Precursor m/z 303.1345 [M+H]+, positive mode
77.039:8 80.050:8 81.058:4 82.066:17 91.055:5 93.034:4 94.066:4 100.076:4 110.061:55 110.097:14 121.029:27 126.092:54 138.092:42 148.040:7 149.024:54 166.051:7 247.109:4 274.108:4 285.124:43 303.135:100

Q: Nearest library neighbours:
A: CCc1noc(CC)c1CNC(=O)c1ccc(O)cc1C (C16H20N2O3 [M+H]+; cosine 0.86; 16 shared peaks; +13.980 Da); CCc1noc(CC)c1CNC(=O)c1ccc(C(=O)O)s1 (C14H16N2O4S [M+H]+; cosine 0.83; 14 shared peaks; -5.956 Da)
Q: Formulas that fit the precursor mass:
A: C11H21F3N2O2S (-1.2 ppm), C16H18N2O4 (+1.9 ppm), C10H20F2N2O6 (-5.7 ppm), C14H17F3N2O2 (+10.0 ppm); 41 CHNOPSFCl formulas within 10 ppm
Q: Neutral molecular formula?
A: C16H18N2O4
Q: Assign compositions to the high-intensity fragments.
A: 285.124 C16H17N2O3+, 149.024 C8H5O3+, 138.092 C8H12NO+, 126.092 C7H12NO+, 110.061 C6H8NO+
Q: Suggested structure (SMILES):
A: CCc1noc(CC)c1CNC(=O)c1cccc(C(=O)O)c1
Q: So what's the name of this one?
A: 3-{[(3,5-diethyl-1,2-oxazol-4-yl)methyl]carbamoyl}benzoic acid
Q: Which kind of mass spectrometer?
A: Bruker timsTOF Pro 2
Q: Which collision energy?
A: 20/40/60 eV combined
Q: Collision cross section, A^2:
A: 175.7
